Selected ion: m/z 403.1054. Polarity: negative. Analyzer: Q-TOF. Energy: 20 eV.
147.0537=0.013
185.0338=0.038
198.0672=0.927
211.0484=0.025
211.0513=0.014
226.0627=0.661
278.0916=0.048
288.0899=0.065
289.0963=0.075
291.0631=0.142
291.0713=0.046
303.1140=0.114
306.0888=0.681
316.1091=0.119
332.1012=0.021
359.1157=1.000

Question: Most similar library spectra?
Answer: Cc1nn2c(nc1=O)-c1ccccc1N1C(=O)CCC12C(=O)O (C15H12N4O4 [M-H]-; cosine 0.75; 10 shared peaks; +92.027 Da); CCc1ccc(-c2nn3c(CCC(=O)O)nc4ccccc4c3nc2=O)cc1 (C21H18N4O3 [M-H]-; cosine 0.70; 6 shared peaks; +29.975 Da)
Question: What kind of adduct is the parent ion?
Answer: [M-H]-
Question: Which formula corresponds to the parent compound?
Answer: C21H16N4O5
Question: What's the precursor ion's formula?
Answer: C21H15N4O5-
Question: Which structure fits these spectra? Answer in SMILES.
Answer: COc1ccc(-c2nn3c(nc2=O)-c2ccccc2N2C(=O)CCC23C(=O)O)cc1
